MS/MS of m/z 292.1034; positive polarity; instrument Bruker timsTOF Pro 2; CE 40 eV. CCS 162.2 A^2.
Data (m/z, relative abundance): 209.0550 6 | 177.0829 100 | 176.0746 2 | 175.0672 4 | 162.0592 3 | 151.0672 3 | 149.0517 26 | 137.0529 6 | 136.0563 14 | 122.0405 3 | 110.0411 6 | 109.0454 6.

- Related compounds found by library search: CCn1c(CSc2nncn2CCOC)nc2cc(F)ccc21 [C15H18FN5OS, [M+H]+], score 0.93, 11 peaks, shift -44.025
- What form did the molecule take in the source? [M+H]+
- neutral_monoisotopic_mass: 291.0954
- Determine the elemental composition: C13H14FN5S
- Class-specific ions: 109.0454 = fluorobenzyl
- Functional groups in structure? thioether; benzene ring; imidazole; aryl fluoride
- Substance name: 1-ethyl-5-fluoro-2-{[(4-methyl-4H-1,2,4-triazol-3-yl)sulfanyl]methyl}-1H-1,3-benzodiazole
- Resolved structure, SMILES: n1(CC)c(CSc2nncn2C)nc2cc(F)ccc21
